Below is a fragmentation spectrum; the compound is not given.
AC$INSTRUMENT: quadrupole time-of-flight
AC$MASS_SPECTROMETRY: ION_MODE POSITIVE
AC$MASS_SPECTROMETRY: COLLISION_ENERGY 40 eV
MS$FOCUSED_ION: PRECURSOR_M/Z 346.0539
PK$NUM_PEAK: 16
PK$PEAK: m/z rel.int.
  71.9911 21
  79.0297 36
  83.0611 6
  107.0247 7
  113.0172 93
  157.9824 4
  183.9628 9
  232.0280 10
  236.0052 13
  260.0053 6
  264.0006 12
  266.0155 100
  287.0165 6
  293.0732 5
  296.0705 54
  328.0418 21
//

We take [M+H]+, so the intact neutral weighs 346.0539 - 1.0073 = 345.0466 Da.
Candidates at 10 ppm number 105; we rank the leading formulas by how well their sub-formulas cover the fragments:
C15H12ClN5OS +4.4 ppm, 100%
C11H13FN5O3PS +1.6 ppm, 99%
C10H9F2N7O3S +3.1 ppm, 99%
m/z 293.0732 unexplained by C10H9F2N7O3S; explained by C15H12ClN5OS as C15H11N5S+.
Formula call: C15H12ClN5OS | +4.4 ppm | RDBE 12
Fragment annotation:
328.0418 C15H11ClN5S+, loss of water (H2O)
266.0155 C11H9ClN3OS+, loss of C4H4N2
264.0006 C11H7ClN3OS+, loss of C4H6N2
236.0052 C10H7ClN3S+, loss of C5H6N2O
232.0280 C11H7ClN3O+, loss of C4H6N2S
113.0172 C4H5N2S+, loss of C11H8ClN3O
79.0297 C4H3N2+, loss of C11H10ClN3OS
What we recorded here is N-{5-chloro-2-[(1-methyl-1H-imidazol-2-yl)sulfanyl]phenyl}pyrazine-2-carboxamide, with formula C15H12ClN5OS and SMILES Cn1ccnc1Sc1ccc(Cl)cc1NC(=O)c1cnccn1.
